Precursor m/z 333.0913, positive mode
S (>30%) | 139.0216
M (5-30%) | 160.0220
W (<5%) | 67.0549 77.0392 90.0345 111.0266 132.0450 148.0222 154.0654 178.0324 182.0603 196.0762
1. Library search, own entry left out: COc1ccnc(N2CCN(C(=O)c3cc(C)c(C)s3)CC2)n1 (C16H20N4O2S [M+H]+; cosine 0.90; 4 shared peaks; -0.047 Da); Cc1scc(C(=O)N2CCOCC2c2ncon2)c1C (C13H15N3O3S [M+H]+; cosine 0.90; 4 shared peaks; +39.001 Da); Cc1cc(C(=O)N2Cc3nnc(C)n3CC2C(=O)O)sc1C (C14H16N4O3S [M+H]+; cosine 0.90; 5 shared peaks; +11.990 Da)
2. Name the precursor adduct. [M+H]+
3. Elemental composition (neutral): C16H16N2O4S
4. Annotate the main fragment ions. 139.0216 C7H7OS+
5. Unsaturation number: 10
6. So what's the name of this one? 2-{[3-(4,5-dimethylthiophene-2-amido)phenyl]formamido}acetic acid
7. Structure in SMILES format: Cc1cc(C(=O)Nc2cccc(C(=O)NCC(=O)O)c2)sc1C
8. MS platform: Bruker timsTOF Pro 2
9. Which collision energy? 60 eV
10. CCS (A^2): 188.2
